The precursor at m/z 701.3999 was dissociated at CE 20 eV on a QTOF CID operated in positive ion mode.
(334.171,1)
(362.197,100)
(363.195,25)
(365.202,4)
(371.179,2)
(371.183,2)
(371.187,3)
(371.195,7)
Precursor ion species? [2M+Na]+. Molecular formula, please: C19H25N5O. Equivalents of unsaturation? 10.
